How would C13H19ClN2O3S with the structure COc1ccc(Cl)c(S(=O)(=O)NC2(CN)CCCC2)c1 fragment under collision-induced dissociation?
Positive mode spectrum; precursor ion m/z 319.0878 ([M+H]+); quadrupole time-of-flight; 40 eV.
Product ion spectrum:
> 79.055 20 C6H7+
> 81.070 68 C6H9+
> 98.097 100 C6H12N+
> 111.000 2
> 141.011 3
